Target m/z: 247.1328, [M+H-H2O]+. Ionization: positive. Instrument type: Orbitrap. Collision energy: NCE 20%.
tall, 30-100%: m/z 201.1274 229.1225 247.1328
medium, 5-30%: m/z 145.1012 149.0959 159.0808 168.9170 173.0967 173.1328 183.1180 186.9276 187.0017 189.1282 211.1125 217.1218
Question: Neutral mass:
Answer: 264.1362
Question: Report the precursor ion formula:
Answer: C15H19O3+
Question: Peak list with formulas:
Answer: 229.1225 C15H17O2+, 201.1274 C14H17O+, 149.0959 C10H13O+
Question: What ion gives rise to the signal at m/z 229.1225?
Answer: C15H17O2+
Question: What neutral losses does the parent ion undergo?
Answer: H2O (water) to 229.1225; CH2O2 (formic acid (or H2O + CO)) to 201.1274
Question: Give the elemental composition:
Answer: C15H20O4
Question: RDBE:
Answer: 6
Question: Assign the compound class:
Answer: Terpene lactones
Question: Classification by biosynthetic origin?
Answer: Terpenoids; Sesquiterpenoids; Secogermacrane sesquiterpenoids
Question: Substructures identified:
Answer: lactone
Question: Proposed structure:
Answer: C=C1C(=O)OCC1CC=C(C)CC1CC(C)C(=O)O1
Question: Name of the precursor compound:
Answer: (4R)-3-methylidene-4-[(E)-3-methyl-4-(4-methyl-5-oxooxolan-2-yl)but-2-enyl]oxolan-2-one
Question: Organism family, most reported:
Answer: Asteraceae
